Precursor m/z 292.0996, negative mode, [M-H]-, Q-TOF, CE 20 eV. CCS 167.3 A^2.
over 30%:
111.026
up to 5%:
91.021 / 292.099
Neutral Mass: 293.1063
Formula: C15H16FNO4
Fragments: 111.026 C6H4FO-
Smiles: O=C(O)C1(C(=O)N2CCC(Oc3ccc(F)cc3)C2)CC1
